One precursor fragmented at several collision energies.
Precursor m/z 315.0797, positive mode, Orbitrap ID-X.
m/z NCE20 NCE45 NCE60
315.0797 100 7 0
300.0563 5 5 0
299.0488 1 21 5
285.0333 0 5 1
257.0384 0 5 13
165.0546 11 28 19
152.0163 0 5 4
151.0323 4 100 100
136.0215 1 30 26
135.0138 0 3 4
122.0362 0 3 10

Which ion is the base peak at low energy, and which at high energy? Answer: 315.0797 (C16H15N2O3S+) and 151.0323 (C7H7N2S+), respectively.
Q: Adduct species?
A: [M+H]+
Q: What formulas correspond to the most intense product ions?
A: 299.0488 C15H11N2O3S+, 257.0384 C13H9N2O2S+, 165.0546 C9H9O3+, 151.0323 C7H7N2S+, 136.0215 C7H6NS+
Q: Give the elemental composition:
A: C16H14N2O3S
Q: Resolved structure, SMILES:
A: COc1cccc(C(=O)Nc2ccc3ncsc3c2)c1OC
Q: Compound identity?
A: N-(1,3-benzothiazol-6-yl)-2,3-dimethoxybenzamide
